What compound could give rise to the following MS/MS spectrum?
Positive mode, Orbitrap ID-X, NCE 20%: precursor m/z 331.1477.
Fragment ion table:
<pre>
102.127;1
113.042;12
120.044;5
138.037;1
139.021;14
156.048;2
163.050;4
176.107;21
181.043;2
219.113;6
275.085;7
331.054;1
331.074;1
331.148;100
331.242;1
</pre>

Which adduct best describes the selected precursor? [M+H]+. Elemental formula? C18H22N2O2S. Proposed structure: Cc1scc(C(=O)NN=Cc2ccc(OCC(C)C)cc2)c1C. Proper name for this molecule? N'-(4-isobutoxybenzylidene)-4,5-dimethyl-3-thiophenecarbohydrazide.
